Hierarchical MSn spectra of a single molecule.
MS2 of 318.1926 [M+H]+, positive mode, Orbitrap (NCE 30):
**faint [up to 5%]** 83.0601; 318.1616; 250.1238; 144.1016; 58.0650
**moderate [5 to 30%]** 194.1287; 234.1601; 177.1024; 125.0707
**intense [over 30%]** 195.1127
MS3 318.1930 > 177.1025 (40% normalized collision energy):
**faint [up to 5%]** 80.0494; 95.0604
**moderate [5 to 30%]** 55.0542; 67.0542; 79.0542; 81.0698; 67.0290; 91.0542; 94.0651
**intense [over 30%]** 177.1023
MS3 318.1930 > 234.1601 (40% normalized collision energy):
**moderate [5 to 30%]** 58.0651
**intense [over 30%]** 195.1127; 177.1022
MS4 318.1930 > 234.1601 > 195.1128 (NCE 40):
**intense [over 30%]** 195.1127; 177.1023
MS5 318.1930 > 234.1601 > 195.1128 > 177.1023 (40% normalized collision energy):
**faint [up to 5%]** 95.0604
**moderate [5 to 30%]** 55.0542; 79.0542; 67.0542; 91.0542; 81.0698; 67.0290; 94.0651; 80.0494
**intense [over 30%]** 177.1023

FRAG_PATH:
C16H24N5O2+ -(C6H11N3O)-> C10H13N2O+
C16H24N5O2+ -(C3H4N2O)-> C13H20N3O+
Formula	C16H23N5O2
Smiles	c1(C(C)(C)NC(=O)c2cc(C3CCCCC3)[nH]n2)noc(C)n1
